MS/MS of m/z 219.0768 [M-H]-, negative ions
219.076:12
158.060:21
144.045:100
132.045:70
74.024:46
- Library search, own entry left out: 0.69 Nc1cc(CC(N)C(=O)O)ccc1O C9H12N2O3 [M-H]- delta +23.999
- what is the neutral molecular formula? C11H12N2O3
- Which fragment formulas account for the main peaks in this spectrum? 158.060 C10H8NO-, 144.045 C9H6NO-, 132.045 C8H6NO-, 74.024 C2H4NO2-
- Which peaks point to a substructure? 74.024 = glycinate
- What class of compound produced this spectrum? Indoles and derivatives / Tryptamines and derivatives
- Biosynthetic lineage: Amino acids and Peptides / Small peptides / Aminoacids
- Any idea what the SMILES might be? c1c(O)ccc2[nH]cc(CC(N)C(=O)O)c12
- Which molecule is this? 5-hydroxy-L-tryptophan
- Which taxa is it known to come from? Homo sapiens
- Which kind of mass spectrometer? Orbitrap ID-X
- CE: NCE 30
